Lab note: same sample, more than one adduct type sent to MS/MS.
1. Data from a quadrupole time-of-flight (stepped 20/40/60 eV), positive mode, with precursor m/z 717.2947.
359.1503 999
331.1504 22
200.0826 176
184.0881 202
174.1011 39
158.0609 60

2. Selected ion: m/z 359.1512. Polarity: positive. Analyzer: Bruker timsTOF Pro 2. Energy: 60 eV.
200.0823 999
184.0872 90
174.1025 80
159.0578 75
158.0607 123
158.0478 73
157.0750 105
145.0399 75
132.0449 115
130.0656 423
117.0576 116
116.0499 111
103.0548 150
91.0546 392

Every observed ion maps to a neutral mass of 358.1437 from 717.2947 as [2M+H]+, 358.1439 from 359.1512 as [M+H]+.
formula	C21H18N4O2
fragments	from the [M+H]+ precursor, 200.0823 C11H10N3O+; 158.0607 C10H8NO+; 130.0656 C9H8N+; 117.0576 C8H7N+; 91.0546 C7H7+
smiles	Cc1ccc(-c2cc(C(=O)Nc3cccc(-c4nccn4C)c3)on2)cc1
